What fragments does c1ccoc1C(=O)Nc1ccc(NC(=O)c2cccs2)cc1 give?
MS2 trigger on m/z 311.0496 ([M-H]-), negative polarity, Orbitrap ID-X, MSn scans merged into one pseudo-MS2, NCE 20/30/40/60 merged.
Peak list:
41.0031 12
49.0082 12
67.0188 73
82.9959 28
159.0199 42
227.0460 100
311.0487 32
